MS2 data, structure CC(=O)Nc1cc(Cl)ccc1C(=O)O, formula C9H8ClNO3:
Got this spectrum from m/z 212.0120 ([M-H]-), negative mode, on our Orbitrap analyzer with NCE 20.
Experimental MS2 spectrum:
TALL (above 30% of base peak): 126.011,168.021
MEDIUM (5-30%): 170.001,212.011
